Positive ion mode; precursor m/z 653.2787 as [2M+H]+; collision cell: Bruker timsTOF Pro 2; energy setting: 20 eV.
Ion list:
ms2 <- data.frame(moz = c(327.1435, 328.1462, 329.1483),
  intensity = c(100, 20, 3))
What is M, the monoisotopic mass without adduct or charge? 326.1354
What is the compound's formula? C15H17F3N4O
